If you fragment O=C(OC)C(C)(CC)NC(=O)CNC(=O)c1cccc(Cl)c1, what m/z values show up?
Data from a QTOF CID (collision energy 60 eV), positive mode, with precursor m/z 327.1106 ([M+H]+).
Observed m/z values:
|m/z|rel_int|
|-----|-----|
|72.0810|24|
|75.0241|13|
|111.0002|94|
|138.9952|100|
